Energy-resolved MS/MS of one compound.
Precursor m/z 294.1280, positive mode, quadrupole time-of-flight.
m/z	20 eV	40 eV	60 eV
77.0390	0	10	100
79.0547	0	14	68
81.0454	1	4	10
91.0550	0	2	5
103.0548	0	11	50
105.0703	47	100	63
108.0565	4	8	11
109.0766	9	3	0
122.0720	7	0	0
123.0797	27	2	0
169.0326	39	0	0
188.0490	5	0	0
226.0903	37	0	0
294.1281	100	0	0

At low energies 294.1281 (C14H20N3O2S+) dominates the spectrum; 77.0390 (C6H5+) does so at high energies.
1. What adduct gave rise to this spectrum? [M+H]+
2. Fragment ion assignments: 226.0903 C11H16NO2S+; 169.0326 C8H9O2S+; 108.0565 C5H6N3+; 105.0703 C8H9+; 103.0548 C8H7+; 81.0454 C4H5N2+; 77.0390 C6H5+
3. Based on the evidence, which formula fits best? C14H19N3O2S
4. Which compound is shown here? 2,5-dimethyl-N-[1-(1H-pyrazol-1-yl)propan-2-yl]benzene-1-sulfonamide
5. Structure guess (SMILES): Cc1ccc(C)c(S(=O)(=O)NC(C)Cn2cccn2)c1
